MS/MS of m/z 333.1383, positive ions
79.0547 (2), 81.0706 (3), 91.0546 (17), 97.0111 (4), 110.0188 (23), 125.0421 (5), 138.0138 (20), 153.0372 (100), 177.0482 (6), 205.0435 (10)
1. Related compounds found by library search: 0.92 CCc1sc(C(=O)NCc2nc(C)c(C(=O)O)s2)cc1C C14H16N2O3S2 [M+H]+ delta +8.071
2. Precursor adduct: [M+H]+
3. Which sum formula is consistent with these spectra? C16H20N4O2S
4. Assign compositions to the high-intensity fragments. 205.0435 C10H9N2OS+, 153.0372 C8H9OS+, 125.0421 C7H9S+, 110.0188 C6H6S+, 97.0111 C5H5S+
5. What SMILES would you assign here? c1(C(=O)Nc2cnn(CC(=O)NC3CC3)c2)cc(C)c(CC)s1
6. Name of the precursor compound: N-{1-[(cyclopropylcarbamoyl)methyl]-1H-pyrazol-4-yl}-5-ethyl-4-methylthiophene-2-carboxamide
7. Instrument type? Bruker timsTOF Pro 2
8. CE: 60 eV
9. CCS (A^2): 191.0
